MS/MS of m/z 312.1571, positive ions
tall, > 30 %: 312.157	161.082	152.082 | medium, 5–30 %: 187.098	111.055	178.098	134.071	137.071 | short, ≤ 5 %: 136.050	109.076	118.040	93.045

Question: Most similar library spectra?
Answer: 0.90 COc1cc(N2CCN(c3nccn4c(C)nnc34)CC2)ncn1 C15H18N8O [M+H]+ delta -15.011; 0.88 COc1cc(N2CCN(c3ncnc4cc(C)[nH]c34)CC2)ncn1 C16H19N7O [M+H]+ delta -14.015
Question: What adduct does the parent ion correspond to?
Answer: [M+H]+
Question: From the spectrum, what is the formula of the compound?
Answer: C15H17N7O
Question: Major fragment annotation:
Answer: 187.098 C10H11N4+, 161.082 C8H9N4+, 152.082 C7H10N3O+
Question: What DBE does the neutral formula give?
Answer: 11
Question: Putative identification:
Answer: 4-methoxy-6-(4-{pyrazolo[1,5-a]pyrimidin-5-yl}piperazin-1-yl)pyrimidine
Question: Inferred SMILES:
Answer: COc1cc(N2CCN(c3ccn4nccc4n3)CC2)ncn1
Question: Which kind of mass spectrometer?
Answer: Orbitrap ID-X
Question: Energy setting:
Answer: NCE 20/45/60 merged
